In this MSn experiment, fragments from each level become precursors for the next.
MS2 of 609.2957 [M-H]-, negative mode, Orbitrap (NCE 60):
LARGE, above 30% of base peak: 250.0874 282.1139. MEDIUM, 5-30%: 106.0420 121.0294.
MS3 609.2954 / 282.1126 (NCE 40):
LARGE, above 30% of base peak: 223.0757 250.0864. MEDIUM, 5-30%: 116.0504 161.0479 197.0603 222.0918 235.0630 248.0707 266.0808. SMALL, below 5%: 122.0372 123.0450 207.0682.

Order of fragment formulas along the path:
C37H41N2O6-, minus C20H25NO3 gives C17H16NO3-
Elemental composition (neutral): C37H42N2O6. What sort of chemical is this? Isoquinolines and derivatives / Benzylisoquinolines. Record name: Liensinine. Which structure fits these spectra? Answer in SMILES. COc1cc2c(cc1OC)C(Cc1ccc(O)c(Oc3cc4c(cc3OC)CCN(C)C4Cc3ccc(O)cc3)c1)N(C)CC2. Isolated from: Nelumbo nucifera.
